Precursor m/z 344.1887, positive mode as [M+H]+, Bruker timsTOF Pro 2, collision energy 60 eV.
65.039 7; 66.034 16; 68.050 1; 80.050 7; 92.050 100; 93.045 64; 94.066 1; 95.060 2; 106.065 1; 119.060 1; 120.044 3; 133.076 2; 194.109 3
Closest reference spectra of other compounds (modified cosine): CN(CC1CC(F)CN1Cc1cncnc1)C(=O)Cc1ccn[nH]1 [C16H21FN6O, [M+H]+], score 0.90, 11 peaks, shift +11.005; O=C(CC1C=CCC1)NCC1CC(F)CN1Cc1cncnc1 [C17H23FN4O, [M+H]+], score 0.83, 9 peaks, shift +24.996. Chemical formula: C18H22FN5O. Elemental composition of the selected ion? C18H23FN5O+. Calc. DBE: 10. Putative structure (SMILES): Cc1cccnc1C(=O)N(C)CC1CC(F)CN1Cc1cncnc1. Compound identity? N-{[(2S,4S)-4-fluoro-1-[(pyrimidin-5-yl)methyl]pyrrolidin-2-yl]methyl}-N,3-dimethylpyridine-2-carboxamide.
